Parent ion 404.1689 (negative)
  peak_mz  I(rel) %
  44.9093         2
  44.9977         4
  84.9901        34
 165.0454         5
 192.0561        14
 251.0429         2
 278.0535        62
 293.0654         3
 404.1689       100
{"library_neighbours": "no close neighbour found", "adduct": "[M-H]-", "formula": "C20H22F3N5O", "precursor_ion": "C20H21F3N5O-", "class": "Azoles / Imidazoles", "smiles": "CN1CCC(CNc2ccc3ncc(-c4cccc(OC(F)(F)F)c4)n3n2)CC1", "instrument": "Orbitrap ID-X", "collision_energy": "stepped or merged NCE 20/45/60"}
